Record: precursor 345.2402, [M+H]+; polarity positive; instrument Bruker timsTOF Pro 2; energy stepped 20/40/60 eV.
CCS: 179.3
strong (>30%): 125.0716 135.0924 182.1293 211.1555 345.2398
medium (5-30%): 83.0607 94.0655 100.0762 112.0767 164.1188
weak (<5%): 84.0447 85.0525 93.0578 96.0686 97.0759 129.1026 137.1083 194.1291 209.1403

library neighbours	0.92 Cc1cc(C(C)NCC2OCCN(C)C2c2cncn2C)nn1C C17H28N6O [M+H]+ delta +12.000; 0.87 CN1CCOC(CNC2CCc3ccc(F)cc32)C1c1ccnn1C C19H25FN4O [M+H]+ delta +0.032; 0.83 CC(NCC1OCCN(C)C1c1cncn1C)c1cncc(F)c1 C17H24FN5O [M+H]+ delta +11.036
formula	C18H28N6O
smiles	c1ncn(C)c1C1C(CNC(C)c2cnc(C)nc2C)OCCN1C
